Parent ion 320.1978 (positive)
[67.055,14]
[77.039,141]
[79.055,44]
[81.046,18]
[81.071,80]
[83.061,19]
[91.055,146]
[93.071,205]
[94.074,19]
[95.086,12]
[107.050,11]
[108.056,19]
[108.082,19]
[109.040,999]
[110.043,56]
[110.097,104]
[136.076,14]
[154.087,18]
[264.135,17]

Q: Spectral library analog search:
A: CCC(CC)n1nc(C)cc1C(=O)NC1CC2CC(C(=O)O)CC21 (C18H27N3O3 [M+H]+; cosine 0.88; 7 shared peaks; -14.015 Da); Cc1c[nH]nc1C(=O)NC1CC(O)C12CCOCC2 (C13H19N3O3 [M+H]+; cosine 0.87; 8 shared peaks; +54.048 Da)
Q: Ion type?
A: [M+H]+
Q: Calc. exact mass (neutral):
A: 319.1896
Q: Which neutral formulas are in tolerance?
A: C14H26FN3O4 (-0.7 ppm), C17H25N3O3 (+2.9 ppm), C15H27F2N3S (+3.6 ppm), C12H26ClN7O (+5.6 ppm), C22H25NO (-9.7 ppm); 17 CHNOPSFCl formulas within 10 ppm
Q: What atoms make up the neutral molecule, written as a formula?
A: C17H25N3O3
Q: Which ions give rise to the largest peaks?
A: 110.097 C7H12N+, 109.040 C5H5N2O+, 93.071 C7H9+, 91.055 C7H7+, 81.071 C6H9+, 79.055 C6H7+, 77.039 C6H5+
Q: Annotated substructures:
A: ester, amide, pyrrolidine, pyrazole
Q: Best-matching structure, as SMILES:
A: O=C(c1ccnn1C)N1CC2CCCC2(C(=O)OC(C)(C)C)C1
Q: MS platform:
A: Bruker timsTOF Pro 2
Q: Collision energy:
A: 60 eV
Q: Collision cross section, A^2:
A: 178.9
